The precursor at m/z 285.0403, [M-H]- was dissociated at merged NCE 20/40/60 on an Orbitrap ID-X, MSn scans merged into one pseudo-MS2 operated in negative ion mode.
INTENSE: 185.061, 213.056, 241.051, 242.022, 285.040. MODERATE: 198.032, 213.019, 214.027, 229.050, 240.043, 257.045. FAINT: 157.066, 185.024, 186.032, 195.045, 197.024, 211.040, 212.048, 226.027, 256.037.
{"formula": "C15H10O6", "smiles": "c1(C)c(O)cc2c(c1O)C(=O)c1ccc(O)c(O)c1C2=O", "name": "3-hydroxymorindone", "reported_from": "Pentas suswaensis, Morinda citrifolia"}
